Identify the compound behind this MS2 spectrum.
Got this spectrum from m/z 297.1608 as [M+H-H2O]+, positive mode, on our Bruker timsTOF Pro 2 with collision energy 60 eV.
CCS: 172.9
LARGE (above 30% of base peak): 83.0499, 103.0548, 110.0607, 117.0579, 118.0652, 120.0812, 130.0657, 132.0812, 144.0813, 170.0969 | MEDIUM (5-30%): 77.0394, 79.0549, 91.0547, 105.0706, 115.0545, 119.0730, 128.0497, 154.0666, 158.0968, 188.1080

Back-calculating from [M+H-H2O]+, 297.1608 + 17.0033 yields a neutral mass of 314.1641 Da.
36 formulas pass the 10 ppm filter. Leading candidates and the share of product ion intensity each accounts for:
C18H22N2O3 +3.3 ppm, 100%
C12H23N6O2P +6.6 ppm, 98%
C11H19FN8O2 +8.2 ppm, 100%
Equal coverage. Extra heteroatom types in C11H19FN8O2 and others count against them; C18H22N2O3 stands (+3.3 ppm, RDBE 9).
With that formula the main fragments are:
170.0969 C12H12N+, loss of C6H9NO2
132.0812 C9H10N+, loss of C9H11NO2
130.0657 C9H8N+, loss of C9H13NO2
120.0812 C8H10N+, loss of C10H11NO2
110.0607 C6H8NO+, loss of C12H13NO
The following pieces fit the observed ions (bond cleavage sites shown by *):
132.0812 *CNC(C)c1cccc(*)c1
130.0657 *CNC(C)c1cccc(*)c1
120.0812 *NC(C)c1cccc(*)c1
110.0607 *Cc1ccc(CN*)o1
Answer: C18H22N2O3, CC(NCc1ccc(CO)o1)c1cccc(N2CCCC2=O)c1
